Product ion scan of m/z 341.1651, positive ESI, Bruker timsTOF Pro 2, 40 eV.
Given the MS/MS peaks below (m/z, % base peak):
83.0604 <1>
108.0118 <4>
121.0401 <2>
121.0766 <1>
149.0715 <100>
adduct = [M+H]+
precursor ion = C15H25N4O3S+
fragments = 149.0715 C8H9N2O+; 108.0118 C2H6NO2S+
formula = C15H24N4O3S
smiles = C1(CNS(C)(=O)=O)CCN(C(=O)c2cnn3c2CCCC3)CC1
